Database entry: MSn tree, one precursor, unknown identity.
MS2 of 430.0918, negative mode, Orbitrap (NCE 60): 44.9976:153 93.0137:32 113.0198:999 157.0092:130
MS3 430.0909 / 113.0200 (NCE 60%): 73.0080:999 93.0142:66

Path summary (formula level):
C19H16F4NO6-, minus C13H13F2NO6 gives C6H3F2-
adduct	[M+HCOO]-
formula	C18H15F4NO4
smiles	O=C(NCCOCCOC(=O)c1ccc(F)c(F)c1)c1ccc(F)c(F)c1
